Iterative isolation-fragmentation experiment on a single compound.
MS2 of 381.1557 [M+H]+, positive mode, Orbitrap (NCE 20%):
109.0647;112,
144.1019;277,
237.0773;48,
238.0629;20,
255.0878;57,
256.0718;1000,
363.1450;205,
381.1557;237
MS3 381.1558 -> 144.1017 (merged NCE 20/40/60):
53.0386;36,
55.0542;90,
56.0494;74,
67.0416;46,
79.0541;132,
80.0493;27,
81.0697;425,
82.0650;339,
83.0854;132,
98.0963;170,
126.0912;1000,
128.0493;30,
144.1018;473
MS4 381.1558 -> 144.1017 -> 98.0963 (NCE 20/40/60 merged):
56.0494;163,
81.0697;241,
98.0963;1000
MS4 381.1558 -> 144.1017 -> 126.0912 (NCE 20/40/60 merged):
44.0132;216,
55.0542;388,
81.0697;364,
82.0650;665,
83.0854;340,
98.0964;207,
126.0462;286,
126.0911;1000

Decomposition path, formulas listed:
C20H21N4O4+ -(C13H7N3O2)-> C7H14NO2+ -(CH2O2)-> C6H12N+
C20H21N4O4+ -(C13H7N3O2)-> C7H14NO2+ -(H2O)-> C7H12NO+
Question: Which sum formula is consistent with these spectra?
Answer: C20H20N4O4
Question: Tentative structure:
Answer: O=C(NC1CCCCC1C(=O)O)c1c[nH]n2c(=O)cc(-c3ccccc3)nc12
